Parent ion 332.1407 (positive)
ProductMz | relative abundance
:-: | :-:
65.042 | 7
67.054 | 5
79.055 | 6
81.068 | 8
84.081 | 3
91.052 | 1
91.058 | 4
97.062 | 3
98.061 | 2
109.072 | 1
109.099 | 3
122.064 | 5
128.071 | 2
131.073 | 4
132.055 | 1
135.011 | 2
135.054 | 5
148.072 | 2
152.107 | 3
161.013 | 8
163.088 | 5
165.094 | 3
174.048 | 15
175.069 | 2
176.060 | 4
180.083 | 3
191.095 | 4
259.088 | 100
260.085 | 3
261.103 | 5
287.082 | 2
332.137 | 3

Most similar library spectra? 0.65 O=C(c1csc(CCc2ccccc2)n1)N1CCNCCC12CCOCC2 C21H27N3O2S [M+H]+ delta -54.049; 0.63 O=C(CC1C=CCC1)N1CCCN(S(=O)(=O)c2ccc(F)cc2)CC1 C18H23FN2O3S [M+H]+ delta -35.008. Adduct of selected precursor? [M+Na]+. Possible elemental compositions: C13H17F2N7 (+0.4 ppm), C15H23N3O2S (+1.2 ppm), C20H20FNO (-4.6 ppm), C8H20FN9OS (+6.2 ppm), C12H25Cl2N5 (+9.0 ppm); 27 CHNOPSFCl formulas within 10 ppm. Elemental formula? C15H23N3O2S. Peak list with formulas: 259.088 C12H16N2NaOS+, 161.013 C6H6N2NaS+, 79.055 C6H7+. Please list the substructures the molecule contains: amide; thiazole. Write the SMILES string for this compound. Cc1nc(C(=O)NC2(C(=O)N(C)C)CCCCC2)c(C)s1. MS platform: Bruker timsTOF Pro 2. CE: 40 eV. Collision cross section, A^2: 182.1.
